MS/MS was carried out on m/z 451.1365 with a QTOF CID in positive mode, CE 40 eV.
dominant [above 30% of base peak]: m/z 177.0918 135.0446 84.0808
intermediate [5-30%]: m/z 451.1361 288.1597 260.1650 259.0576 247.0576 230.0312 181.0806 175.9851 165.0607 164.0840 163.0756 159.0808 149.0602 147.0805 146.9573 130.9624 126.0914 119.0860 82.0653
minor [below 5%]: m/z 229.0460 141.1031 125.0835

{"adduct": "[M+H]+", "formula": "C21H26N2O5S2", "groups": "amide, sulfonamide, benzene ring, piperidine, thiophene", "smiles": "CC1(C)Cc2cccc(OCC(=O)N3CCC(NS(=O)(=O)c4cccs4)CC3)c2O1"}
